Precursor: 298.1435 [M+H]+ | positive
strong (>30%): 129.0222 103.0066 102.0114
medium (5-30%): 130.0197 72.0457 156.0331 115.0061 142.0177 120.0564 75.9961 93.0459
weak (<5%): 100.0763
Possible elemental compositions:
C13H20ClN5O (+2.0 ppm), C13H28ClNS2 (+3.5 ppm), C11H24NO6P (+7.1 ppm); 28 CHNOPSFCl formulas within 10 ppm
Predicted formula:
C13H20ClN5O
What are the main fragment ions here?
156.0331 C6H7ClN3+, 142.0177 C5H5ClN3+, 120.0564 C6H6N3+, 115.0061 C4H4ClN2+, 100.0763 C5H10NO+, 72.0457 C3H6NO+
Interpret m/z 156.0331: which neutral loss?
C7H14N2O
Which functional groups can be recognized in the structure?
urea; piperazine; pyrimidine; aryl chloride
Which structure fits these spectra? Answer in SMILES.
CCN(CC)C(=O)N1CCN(c2ncncc2Cl)CC1
Compound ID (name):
4-(5-chloropyrimidin-4-yl)-N,N-diethylpiperazine-1-carboxamide
Instrument:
Bruker timsTOF Pro 2
Energy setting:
60 eV
Collision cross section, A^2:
167.7
